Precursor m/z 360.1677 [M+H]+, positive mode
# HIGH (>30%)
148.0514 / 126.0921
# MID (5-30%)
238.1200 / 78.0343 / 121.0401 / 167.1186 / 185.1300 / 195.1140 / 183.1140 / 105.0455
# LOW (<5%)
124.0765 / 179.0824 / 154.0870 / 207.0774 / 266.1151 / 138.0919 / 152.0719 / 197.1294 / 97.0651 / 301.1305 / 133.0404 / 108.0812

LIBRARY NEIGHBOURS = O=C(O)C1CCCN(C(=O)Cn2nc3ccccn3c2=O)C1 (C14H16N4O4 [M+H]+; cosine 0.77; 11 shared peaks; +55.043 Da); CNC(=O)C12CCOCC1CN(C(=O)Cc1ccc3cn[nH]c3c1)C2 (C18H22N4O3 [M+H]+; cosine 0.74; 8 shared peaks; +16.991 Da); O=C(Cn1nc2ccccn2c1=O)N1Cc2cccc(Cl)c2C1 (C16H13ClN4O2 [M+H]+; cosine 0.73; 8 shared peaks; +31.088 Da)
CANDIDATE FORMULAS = C14H22FN5O5 (-0.2 ppm), C17H21N5O4 (+3.0 ppm), C19H25ClF3N (-6.5 ppm), C14H31ClNO5P (-6.7 ppm), C10H26N5O7P (+9.6 ppm); 61 CHNOPSFCl formulas within 10 ppm
FORMULA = C17H21N5O4
PRECURSOR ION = C17H22N5O4+
FRAGMENTS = 185.1300 C9H17N2O2+, 167.1186 C9H15N2O+, 148.0514 C7H6N3O+, 126.0921 C7H12NO+, 78.0343 C5H4N+
SMILES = CNC(=O)C12CCOCC1CN(C(=O)Cn1nc3ccccn3c1=O)C2
INSTRUMENT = Bruker timsTOF Pro 2
COLLISION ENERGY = 40 eV
CCS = 184.9
